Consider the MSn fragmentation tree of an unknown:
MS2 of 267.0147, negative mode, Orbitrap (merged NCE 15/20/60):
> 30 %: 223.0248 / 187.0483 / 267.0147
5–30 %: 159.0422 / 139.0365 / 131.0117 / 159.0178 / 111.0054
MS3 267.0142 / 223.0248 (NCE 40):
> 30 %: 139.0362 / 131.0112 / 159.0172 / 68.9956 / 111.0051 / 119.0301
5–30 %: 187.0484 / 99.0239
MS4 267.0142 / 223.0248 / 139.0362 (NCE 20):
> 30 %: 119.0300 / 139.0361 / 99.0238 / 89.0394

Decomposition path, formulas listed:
C9H7ClF3N2O2-, minus CO2 gives C8H7ClF3N2-
Adduct: [M-H]-
What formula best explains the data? C9H8ClF3N2O2
In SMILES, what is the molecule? O=C(O)Cn1nc(C(F)(F)F)c(Cl)c1C1CC1
